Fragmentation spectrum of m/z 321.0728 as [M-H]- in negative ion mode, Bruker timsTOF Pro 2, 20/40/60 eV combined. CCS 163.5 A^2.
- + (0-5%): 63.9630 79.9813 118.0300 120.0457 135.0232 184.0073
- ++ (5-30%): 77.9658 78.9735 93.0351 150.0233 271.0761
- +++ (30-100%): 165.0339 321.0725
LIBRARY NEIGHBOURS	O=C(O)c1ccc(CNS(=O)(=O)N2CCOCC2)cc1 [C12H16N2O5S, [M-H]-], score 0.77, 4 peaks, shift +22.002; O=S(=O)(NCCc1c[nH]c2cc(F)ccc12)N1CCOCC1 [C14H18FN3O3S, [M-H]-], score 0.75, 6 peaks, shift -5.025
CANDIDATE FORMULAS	C12H16F2N2O4S (+0.6 ppm), C15H18N2O2S2 (-2.8 ppm), C14H15ClN4O3 (-9.9 ppm); 89 CHNOPSFCl formulas within 10 ppm
FORMULA	C12H16F2N2O4S
FRAGMENTS	271.0761 C11H15N2O4S-, 165.0339 C4H9N2O3S-, 150.0233 C4H8NO3S-, 93.0351 C6H5O-, 77.9658 NO2S-
GROUPS	sulfonamide; benzene ring; morpholine
SMILES	O=S(=O)(NCc1ccccc1OC(F)F)N1CCOCC1
